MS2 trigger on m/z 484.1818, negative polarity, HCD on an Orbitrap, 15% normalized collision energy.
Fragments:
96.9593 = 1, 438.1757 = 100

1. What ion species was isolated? [M+HCOO]-
2. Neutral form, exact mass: 439.1831
3. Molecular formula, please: C20H24F3N5O3
4. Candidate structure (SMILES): Cn1nc(C2CCN(CC(=O)Nc3ccc(OC(F)(F)F)cc3)CC2)n(C2CC2)c1=O
